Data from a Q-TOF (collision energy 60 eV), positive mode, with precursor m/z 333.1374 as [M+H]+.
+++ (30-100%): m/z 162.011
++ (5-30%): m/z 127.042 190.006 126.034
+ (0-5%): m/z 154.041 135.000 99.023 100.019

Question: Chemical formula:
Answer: C18H21ClN2O2
Question: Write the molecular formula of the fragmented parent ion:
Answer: C18H22ClN2O2+
Question: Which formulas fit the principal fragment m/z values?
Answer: 190.006 C10H5ClNO+; 162.011 C9H5ClN+; 127.042 C9H5N+; 126.034 C9H4N+
Question: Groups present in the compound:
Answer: amide; benzene ring; pyridine; pyrrolidine; aryl chloride
Question: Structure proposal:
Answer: CC(C)COC1CCN(C(=O)c2cc(Cl)cc3cccnc23)C1
Question: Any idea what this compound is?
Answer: 6-chloro-8-[3-(2-methylpropoxy)pyrrolidine-1-carbonyl]quinoline
